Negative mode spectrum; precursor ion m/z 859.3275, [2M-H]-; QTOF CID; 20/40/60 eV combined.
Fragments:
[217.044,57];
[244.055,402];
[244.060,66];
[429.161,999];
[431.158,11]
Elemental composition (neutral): C21H26N4O4S. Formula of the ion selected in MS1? C42H51N8O8S2-. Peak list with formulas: 244.055 C12H10N3OS-, 217.044 C11H9N2OS-. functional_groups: lactam, methoxy, urea, benzene ring, thiazole. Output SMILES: COC1(C(C)NC(=O)Nc2nc(-c3ccc4c(c3)CCC(=O)N4)cs2)CCOCC1.
